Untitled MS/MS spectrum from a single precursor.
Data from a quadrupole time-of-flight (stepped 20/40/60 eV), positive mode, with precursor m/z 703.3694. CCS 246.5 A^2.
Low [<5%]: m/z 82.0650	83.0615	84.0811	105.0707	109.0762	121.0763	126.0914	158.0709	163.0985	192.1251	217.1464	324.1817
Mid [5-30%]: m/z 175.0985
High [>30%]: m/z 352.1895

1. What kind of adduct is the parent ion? [2M+H]+
2. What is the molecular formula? C18H21N7O
3. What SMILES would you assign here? O=C(CCc1ccccc1)N1CCC(Nc2ccc3nnnn3n2)CC1
